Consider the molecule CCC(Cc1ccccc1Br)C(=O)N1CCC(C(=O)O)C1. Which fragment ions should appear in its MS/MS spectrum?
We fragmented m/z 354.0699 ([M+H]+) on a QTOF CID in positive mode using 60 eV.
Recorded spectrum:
strong (>30%): 90.047 [C7H6+] 168.965 [C7H6Br+]
medium (5-30%): 89.038 [C7H5+] 98.060 [C5H8NO+] 116.071 [C5H10NO2+]
weak (<5%): 70.065 [C4H8N+] 170.081 [C8H12NO3+]
Ion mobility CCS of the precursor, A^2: 166.7
